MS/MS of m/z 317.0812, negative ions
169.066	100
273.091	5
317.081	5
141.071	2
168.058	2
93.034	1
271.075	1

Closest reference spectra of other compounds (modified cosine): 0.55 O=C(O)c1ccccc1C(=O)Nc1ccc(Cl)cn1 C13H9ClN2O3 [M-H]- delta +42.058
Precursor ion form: [M-H]-
What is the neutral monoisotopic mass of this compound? 318.0892
Candidate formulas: C20H14O4 (-2.3 ppm), C11H13F3N6S (+3.2 ppm), C9H19FN2O7S (-3.8 ppm), C13H20ClN2O3P (-4.8 ppm); 34 CHNOPSFCl formulas within 5 ppm
Neutral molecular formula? C20H14O4
Annotated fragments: 273.091 C19H13O2-; 169.066 C12H9O-
Class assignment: Benzenoids > Benzene and substituted derivatives > Benzophenones
Which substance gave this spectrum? Fendizoic acid
In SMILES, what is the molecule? O=C(O)c1ccccc1C(=O)c1ccc(O)c(-c2ccccc2)c1
Instrument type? Orbitrap ID-X
Which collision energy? NCE 15/20/60 merged
